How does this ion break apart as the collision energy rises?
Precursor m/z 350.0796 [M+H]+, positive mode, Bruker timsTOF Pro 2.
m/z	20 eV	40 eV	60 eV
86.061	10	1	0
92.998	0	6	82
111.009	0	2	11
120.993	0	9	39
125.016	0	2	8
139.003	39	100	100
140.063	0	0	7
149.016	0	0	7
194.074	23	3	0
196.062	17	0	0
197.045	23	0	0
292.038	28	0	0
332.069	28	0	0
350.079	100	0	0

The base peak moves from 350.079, C17H17ClNO5+, at the lowest energy to 139.003, C6H3O4+, at the highest.
fragments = 332.069 C17H15ClNO4+, 292.038 C14H11ClNO4+, 197.045 C9H9O5+, 196.062 C9H10NO4+, 194.074 C11H13ClN+, 139.003 C6H3O4+, 120.993 C6HO3+, 111.009 C5H3O3+
formula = C17H16ClNO5
smiles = CC1COC(c2cccc(Cl)c2)CN1C(=O)c1cc(C(=O)O)co1
